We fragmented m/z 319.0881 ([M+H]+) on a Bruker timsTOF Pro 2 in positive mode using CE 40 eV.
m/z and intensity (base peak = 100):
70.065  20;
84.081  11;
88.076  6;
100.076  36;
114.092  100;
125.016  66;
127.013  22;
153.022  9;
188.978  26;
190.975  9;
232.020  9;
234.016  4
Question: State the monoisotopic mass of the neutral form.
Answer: 318.0805
Question: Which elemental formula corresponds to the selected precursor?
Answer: C13H20ClN2O3S+
Question: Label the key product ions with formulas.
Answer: 125.016 C7H6Cl+, 114.092 C6H12NO+, 100.076 C5H10NO+
Question: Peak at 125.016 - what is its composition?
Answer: C7H6Cl+
Question: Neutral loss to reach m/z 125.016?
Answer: C6H14N2O3S
Question: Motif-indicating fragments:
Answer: 125.016 = chlorobenzyl; 100.076 = methylene-morpholinium
Question: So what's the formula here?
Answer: C13H19ClN2O3S
Question: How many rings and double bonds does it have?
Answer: 5
Question: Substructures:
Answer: tertiary amine, sulfonamide, benzene ring, morpholine, aryl chloride
Question: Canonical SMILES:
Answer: Cc1cc(S(=O)(=O)NCCN2CCOCC2)ccc1Cl
Question: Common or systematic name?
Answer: 4-chloro-3-methyl-N-[2-(morpholin-4-yl)ethyl]benzene-1-sulfonamide
